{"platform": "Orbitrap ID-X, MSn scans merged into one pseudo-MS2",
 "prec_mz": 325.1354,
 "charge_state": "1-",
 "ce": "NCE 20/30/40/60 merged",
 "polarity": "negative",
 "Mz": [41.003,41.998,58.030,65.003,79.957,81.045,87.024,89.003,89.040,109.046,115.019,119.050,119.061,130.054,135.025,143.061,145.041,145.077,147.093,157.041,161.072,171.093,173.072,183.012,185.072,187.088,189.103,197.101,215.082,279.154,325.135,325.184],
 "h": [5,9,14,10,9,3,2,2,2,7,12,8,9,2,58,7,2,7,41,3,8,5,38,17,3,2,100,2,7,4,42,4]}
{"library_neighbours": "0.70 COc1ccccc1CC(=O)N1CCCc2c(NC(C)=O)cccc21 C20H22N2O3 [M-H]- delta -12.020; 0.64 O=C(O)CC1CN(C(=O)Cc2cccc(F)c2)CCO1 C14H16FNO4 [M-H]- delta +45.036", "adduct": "[M-H]-", "candidate_formulas": "C19H19FN2O2 (-1.2 ppm), C10H21F2N6O2P (-1.5 ppm), C10H22N4O8 (-3.3 ppm), C12H16F2N8O (+3.6 ppm), C14H22N4O3S (+4.3 ppm); 23 CHNOPSFCl formulas within 5 ppm", "formula": "C19H19FN2O2", "fragments": "189.103 C11H13N2O-; 173.072 C10H9N2O-; 147.093 C9H11N2-; 135.025 C8H4FO-; 58.030 C2H4NO-", "rdbe": "11", "groups": "amide; benzene ring; aryl fluoride", "smiles": "O=C(Cc1cccc(F)c1)N1CCCc2c(NC(C)=O)cccc21"}
